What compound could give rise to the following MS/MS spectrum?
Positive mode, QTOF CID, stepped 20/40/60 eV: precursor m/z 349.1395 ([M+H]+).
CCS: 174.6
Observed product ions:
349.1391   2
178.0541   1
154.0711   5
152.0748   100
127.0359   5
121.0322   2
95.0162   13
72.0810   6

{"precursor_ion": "C15H23F2N2O3S+", "formula": "C15H22F2N2O3S", "rdbe": "5", "groups": "sulfone, urea, benzene ring, aryl fluoride", "smiles": "N(CC(C)c1ccc(F)c(F)c1)C(=O)N(C)C(C)CS(C)(=O)=O"}
